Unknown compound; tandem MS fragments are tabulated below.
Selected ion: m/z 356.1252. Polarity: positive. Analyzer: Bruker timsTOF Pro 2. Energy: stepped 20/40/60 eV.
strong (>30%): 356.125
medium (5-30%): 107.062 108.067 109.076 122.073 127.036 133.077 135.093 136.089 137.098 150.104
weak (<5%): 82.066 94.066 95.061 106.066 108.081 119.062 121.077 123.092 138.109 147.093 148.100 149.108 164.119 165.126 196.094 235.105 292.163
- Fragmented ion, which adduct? [M+H]+
- Monoisotopic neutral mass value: 355.1166
- formula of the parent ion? C16H20F2N3O2S+
- Assign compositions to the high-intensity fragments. 127.036 C7H5F2+; 109.076 C6H9N2+; 108.067 C6H8N2+
- Which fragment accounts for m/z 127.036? C7H5F2+
- What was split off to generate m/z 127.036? C9H15N3O2S
- So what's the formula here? C16H19F2N3O2S
- Degree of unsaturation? 8
- Substructures: sulfonamide, benzene ring, pyrazole, aryl fluoride
- Structure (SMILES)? CN(C1CCCc2c1cnn2C)S(=O)(=O)Cc1c(F)cccc1F
